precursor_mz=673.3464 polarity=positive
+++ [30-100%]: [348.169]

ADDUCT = [2M+Na]+
NEUTRAL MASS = 325.1790
FORMULA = C19H23N3O2
PRECURSOR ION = C38H46N6NaO4+
RDBE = 10
INSTRUMENT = Bruker timsTOF Pro 2
COLLISION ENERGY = 40 eV
CCS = 253.5
